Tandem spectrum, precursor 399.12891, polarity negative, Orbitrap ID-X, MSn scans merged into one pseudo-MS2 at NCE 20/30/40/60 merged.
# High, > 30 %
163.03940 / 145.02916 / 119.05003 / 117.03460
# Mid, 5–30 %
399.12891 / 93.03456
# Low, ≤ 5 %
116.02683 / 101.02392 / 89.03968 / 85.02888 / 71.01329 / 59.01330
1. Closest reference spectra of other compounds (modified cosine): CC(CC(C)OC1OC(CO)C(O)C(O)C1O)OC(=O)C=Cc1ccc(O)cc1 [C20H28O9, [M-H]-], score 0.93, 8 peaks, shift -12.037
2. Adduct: [M-H]-
3. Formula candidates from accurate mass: C18H24O10 (-1.9 ppm), C21H25N2O2PS (-3.1 ppm), C13H21FN10S2 (-3.6 ppm), C16H23F3O8 (+4.2 ppm); 82 CHNOPSFCl formulas within 5 ppm
4. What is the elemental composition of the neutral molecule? C18H24O10
5. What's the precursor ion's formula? C18H23O10-
6. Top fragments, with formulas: 163.03940 C9H7O3-, 119.05003 C8H7O-, 117.03460 C8H5O-
7. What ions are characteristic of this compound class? 163.03940 = coumarate; 59.01330 = acetate or sugar cross-ring ion
8. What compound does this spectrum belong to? Regaloside A
9. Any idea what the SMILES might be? O=C(C=Cc1ccc(O)cc1)OCC(O)COC1OC(CO)C(O)C(O)C1O
10. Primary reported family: Liliaceae
